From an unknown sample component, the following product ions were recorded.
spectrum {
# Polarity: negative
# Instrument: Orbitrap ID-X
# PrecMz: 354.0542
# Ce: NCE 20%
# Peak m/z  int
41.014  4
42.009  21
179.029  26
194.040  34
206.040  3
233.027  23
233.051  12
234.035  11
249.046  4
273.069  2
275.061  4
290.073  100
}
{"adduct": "[M+Cl]-", "formula": "C12H13N7O2S", "smiles": "Cc1noc(CNC(=O)c2c(-n3cnnn3)sc(C)c2C)n1"}
